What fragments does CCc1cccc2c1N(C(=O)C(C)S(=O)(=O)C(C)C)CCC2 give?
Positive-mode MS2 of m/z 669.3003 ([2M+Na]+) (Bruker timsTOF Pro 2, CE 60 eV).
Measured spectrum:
- abundant (30-100%): 210.0897 [C12H13NNaO+] 346.1448 [C17H25NNaO3S+]
- less abundant (5-30%): 182.0934 [C11H13NNa+] 184.1106 [C11H15NNa+] 217.1468 [C14H19NO+] 238.1216 240.1360 [C14H19NNaO+]
- low abundance (0-5%): 218.1487
